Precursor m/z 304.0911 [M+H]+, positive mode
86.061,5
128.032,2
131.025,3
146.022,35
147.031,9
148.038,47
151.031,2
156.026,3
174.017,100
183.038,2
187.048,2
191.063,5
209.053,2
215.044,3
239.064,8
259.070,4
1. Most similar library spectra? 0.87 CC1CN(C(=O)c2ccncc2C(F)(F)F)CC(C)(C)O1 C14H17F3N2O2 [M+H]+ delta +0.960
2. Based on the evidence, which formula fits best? C12H12F3N3O3
3. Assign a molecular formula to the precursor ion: C12H13F3N3O3+
4. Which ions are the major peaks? 174.017 C7H3F3NO+, 148.038 C6H5F3N+, 147.031 C8H5NO2+, 146.022 C6H3F3N+, 86.061 C4H8NO+
5. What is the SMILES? c1cc(C(=O)N2CCOC(C(N)=O)C2)c(C(F)(F)F)cn1
6. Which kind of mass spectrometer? Bruker timsTOF Pro 2
7. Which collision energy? 40 eV
8. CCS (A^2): 160.6
